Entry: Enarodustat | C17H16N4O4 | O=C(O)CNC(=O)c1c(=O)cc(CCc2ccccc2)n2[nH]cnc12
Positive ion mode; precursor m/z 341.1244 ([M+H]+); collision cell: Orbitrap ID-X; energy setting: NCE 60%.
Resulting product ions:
ions <- data.frame(m_z = c(91.0539, 222.1026, 193.0481, 119.0475, 284.1031, 240.1130, 131.0475, 147.0424),
  rel_int = c(100, 11, 7, 5, 3, 3, 2, 2),
  ion = c("C7H7+", "C14H12N3+", NA, "C6H5N3+", NA, "C14H14N3O+", "C7H5N3+", "C7H5N3O+"))
